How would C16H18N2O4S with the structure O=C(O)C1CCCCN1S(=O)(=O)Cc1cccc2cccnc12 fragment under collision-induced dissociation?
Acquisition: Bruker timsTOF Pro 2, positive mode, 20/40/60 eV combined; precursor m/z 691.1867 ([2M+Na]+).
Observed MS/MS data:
# dominant (>30%)
357.088 [C16H18N2NaO4S+]
# intermediate (5-30%)
142.065 [C10H8N+]	152.068 [C6H11NNaO2+]	182.060	246.019
Ion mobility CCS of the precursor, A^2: 251.6
